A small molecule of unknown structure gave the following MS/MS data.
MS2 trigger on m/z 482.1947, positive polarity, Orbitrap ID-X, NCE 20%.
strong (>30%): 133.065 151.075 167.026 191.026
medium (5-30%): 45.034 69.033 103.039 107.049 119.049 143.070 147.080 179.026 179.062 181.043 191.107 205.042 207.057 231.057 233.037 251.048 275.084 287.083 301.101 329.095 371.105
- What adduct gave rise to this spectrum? [M+NH4]+
- What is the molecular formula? C24H29ClO7
- Any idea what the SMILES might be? OCC1OC(c2ccc(Cl)c(Cc3ccc(OCCOC4CC4)cc3)c2)C(O)C(O)C1O
- Can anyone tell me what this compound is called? Bexagliflozin
